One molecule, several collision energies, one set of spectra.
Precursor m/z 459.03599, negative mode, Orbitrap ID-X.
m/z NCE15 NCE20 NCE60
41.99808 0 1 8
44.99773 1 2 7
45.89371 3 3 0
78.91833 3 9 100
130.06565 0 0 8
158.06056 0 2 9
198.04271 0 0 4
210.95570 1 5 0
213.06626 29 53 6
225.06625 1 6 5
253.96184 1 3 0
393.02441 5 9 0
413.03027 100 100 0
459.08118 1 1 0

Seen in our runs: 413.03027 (C20H15BrFN2O2-) tops the low-energy scan, 78.91833 (Br-) tops the high-energy scan.
adduct: [M+HCOO]-
fragments: 413.03027 C20H15BrFN2O2-, 213.06626 C12H9N2O2-, 78.91833 Br-
formula: C20H16BrFN2O2
smiles: Cn1cc(C(=O)NC2CC2c2ccc(Br)c(F)c2)c2ccccc2c1=O
